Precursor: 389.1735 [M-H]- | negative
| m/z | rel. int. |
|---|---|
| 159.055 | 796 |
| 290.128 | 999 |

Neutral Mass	390.1804
Candidate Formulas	C18H31O7P (+0.1 ppm), C21H22N6O2 (+0.9 ppm), C26H27FS (-2.5 ppm), C17H30N2O6S (-4.3 ppm); 101 CHNOPSFCl formulas within 10 ppm
Formula	C21H22N6O2
Precursor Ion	C21H21N6O2-
Fragments	290.128 C18H16N3O-, 159.055 C9H7N2O-
Smiles	CCNC(=O)N1CCc2ccc(NC(=O)c3cn(-c4cccc(C)c4)nn3)cc21
Name	N-ethyl-6-[1-(3-methylphenyl)-1H-1,2,3-triazole-4-amido]-2,3-dihydro-1H-indole-1-carboxamide
Instrument	Bruker timsTOF Pro 2
Collision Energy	20 eV
Ccs	223.4
